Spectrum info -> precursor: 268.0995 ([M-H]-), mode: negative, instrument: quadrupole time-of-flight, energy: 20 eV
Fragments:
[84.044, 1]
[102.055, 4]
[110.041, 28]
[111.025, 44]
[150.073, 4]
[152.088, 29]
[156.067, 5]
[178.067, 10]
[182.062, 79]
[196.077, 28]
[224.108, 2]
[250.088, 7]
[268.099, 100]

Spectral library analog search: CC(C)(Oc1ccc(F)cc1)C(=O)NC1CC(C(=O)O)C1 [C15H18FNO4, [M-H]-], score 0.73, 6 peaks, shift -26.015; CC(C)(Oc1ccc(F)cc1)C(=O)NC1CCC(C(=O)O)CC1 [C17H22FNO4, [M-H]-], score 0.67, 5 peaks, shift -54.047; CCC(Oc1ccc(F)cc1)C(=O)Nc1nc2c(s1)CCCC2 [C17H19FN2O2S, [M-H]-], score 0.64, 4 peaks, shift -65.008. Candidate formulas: C13H16FNO4 (+1.6 ppm), C14H12FN5 (-3.3 ppm), C9H15N7OS (+3.3 ppm); 19 CHNOPSFCl formulas within 10 ppm. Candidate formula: C13H16FNO4. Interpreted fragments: 182.062 C9H9FNO2-; 152.088 C9H11FN-; 111.025 C6H4FO-. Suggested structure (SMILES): CC(Oc1ccc(F)cc1)C(=O)NCCCC(=O)O. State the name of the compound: 4-[2-(4-fluorophenoxy)propanamido]butanoic acid.
